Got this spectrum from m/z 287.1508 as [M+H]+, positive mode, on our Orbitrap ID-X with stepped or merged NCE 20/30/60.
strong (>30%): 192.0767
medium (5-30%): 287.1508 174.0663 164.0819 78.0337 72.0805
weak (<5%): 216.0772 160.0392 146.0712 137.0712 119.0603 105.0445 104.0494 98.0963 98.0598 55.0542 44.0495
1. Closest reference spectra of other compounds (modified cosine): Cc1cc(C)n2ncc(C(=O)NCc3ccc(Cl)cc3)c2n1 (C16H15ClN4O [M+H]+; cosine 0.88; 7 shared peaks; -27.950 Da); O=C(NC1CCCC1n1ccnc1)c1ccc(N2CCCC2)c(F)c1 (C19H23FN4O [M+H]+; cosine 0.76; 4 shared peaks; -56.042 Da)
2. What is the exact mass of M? 286.1430
3. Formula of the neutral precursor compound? C15H18N4O2
4. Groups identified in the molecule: amide; morpholine; pyrazole; pyrimidine
5. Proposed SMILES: Cc1cc(C)n2ncc(C(=O)N3CCOCC34CC4)c2n1
